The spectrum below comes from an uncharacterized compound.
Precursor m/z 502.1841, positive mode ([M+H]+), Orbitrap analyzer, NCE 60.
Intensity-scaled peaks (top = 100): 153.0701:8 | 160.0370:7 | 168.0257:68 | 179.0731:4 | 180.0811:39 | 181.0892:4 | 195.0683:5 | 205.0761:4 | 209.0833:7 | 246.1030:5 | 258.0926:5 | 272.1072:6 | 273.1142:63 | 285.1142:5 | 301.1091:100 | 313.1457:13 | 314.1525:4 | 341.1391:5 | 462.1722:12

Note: [M+H]+ assumed; M = 502.1841 - 1.0073 = 501.1768 Da.
Mass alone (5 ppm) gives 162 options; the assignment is C28H22F3N5O, error -1.6 ppm, RDBE 19.
Proposed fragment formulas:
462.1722 C28H21FN5O+, loss of F2H2
341.1391 C21H17N4O+, loss of C7H6F3N
301.1091 C18H13N4O+, loss of C10H10F3N
205.0761 C14H9N2+, loss of C14H14F3N3O
180.0811 C13H10N+, loss of C15H13F3N4O
168.0257 C8H4F2NO+, loss of C20H19FN4
160.0370 C7H5F3N+, loss of C21H18N4O
Substructure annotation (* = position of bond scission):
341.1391 *C(=O)c1ccc(C)c(-c2ccc3c(-c4cnn(C5CC5)c4)n[nH]c3c2)c1
301.1091 *C(=O)c1ccc(C)c(-c2ccc3c(-c4cnn(*)c4)n[nH]c3c2)c1
205.0761 *c1ccc(C)c(-c2ccc3c(*)n[nH]c3c2)c1
160.0370 *Nc1cccc(C(F)(F)F)c1
Compound: FGFR1/DDR2 inhibitor 1. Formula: C28H22F3N5O. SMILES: Cc1ccc(C(=O)Nc2cccc(C(F)(F)F)c2)cc1-c1ccc2c(-c3cnn(C4CC4)c3)n[nH]c2c1.
